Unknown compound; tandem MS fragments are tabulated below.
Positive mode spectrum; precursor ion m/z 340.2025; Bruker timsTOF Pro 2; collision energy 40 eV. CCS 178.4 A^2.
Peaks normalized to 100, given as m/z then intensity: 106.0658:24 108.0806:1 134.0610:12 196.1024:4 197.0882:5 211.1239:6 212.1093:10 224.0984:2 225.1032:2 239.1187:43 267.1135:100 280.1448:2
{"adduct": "[M+H]+", "formula": "C20H25N3O2", "smiles": "Cc1ccc(CC(=O)Nc2ccc(C)c(C(=O)N(C)C(C)C)c2)cn1"}
